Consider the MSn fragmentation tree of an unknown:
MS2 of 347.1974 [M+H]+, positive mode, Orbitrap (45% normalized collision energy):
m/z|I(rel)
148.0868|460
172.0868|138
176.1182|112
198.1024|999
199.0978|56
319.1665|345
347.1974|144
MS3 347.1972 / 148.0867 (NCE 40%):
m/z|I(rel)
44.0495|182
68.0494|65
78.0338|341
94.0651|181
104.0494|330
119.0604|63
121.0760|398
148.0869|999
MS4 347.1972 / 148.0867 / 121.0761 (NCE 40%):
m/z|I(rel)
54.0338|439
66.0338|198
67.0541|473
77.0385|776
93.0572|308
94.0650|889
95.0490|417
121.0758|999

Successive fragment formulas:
C20H23N6+, minus C12H13N3 gives C8H10N3+, minus CHN gives C7H9N2+
State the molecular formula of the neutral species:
C20H22N6
Resolved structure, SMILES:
c1ccc2nc(N3CCN(c4cc(C5CCC5)ncn4)CC3)cnc2c1
